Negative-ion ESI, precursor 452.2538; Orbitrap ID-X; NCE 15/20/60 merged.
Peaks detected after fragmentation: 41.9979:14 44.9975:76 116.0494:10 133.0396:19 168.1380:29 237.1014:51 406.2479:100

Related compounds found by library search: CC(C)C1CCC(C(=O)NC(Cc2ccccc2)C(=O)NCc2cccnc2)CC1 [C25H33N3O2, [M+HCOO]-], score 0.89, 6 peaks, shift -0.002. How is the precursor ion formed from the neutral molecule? [M+HCOO]-. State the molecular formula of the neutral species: C25H33N3O2. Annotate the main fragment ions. 406.2479 C25H32N3O2-, 237.1014 C15H13N2O-, 168.1380 C10H18NO-. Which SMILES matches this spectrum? C1CC(C(C)C)CCC1C(=O)NC(Cc1ccccc1)C(=O)NCc1ccccn1.
